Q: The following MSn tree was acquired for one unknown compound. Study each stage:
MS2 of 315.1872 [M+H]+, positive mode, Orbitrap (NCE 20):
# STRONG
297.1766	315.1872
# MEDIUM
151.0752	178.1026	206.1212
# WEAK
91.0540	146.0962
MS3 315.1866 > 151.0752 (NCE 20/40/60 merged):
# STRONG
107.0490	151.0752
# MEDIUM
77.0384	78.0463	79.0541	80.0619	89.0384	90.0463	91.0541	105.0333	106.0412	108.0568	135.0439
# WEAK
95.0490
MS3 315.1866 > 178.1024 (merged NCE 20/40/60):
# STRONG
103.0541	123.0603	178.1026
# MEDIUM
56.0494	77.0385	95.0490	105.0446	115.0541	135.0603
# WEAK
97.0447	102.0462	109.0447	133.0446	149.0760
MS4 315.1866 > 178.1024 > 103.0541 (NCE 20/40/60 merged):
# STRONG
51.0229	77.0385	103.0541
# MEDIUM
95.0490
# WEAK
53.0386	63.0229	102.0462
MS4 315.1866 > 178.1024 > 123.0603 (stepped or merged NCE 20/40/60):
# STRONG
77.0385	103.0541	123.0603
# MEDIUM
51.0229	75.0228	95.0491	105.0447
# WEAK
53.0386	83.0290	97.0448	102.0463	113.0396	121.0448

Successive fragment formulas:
C19H24FN2O+ -(C8H11NO)-> C11H13FN+ -(C3H6FN)-> C8H7+
C19H24FN2O+ -(C8H11NO)-> C11H13FN+ -(C3H5N)-> C8H8F+
FORMULA	C19H23FN2O
SMILES	OC(CN1CCN(Cc2ccccc2)CC1)c1ccc(F)cc1
